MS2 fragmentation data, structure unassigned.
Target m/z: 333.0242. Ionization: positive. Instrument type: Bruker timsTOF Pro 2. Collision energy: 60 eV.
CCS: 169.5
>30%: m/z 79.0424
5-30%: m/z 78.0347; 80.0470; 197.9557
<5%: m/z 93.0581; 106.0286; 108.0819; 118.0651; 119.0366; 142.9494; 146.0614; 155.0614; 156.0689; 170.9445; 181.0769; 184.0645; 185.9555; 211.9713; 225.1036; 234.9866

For [M+H]+ the neutral molecule weighs 333.0242 - 1.0073 = 332.0169.
Allowing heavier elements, C15H13BrN2O2 fits at +2.7 ppm (RDBE 10).
The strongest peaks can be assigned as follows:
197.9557 C7H5BrNO+, loss of C8H9NO
79.0424 C5H5N+, loss of C10H9BrNO2
78.0347 C5H4N+, loss of C10H10BrNO2
Fragment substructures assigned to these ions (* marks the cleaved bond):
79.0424 *c1ccncc1
78.0347 *c1ccncc1
Which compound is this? 6-bromo-2-methyl-4-(pyridine-4-carbonyl)-3,4-dihydro-2H-1,4-benzoxazine, C15H13BrN2O2, SMILES CC1CN(C(=O)c2ccncc2)c2cc(Br)ccc2O1.
